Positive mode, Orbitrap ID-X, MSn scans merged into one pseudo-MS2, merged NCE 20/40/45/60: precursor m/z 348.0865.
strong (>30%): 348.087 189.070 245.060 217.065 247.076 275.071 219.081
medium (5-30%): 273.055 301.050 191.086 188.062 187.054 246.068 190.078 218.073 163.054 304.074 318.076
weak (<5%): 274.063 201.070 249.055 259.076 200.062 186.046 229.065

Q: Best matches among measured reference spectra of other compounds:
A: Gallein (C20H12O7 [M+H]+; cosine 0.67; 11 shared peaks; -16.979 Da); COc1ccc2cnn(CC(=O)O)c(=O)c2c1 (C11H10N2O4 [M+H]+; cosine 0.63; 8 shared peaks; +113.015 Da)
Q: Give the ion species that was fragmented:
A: [M+H]+
Q: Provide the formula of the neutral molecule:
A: C20H13NO5
Q: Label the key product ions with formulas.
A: 275.071 C18H11O3+, 247.076 C17H11O2+, 245.060 C17H9O2+, 219.081 C16H11O+, 217.065 C16H9O+
Q: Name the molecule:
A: Helioxanthin derivative 5-4-2
Q: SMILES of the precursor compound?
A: O=C1NCc2c1cc1ccc3c(c1c2-c1ccc2c(c1)OCO2)OCO3
